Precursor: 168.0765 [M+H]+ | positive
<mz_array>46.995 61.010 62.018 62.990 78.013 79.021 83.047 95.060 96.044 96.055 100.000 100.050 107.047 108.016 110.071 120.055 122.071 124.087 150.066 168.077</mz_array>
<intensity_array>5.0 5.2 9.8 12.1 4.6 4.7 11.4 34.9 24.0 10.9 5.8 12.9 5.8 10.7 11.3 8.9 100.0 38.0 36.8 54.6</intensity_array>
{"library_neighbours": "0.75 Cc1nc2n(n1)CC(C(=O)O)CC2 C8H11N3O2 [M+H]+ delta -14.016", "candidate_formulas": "C7H9N3O2 (-1.5 ppm)", "formula": "C7H9N3O2", "smiles": "O=C(O)C1CCc2nncn2C1", "instrument": "Orbitrap ID-X", "collision_energy": "NCE 45%"}
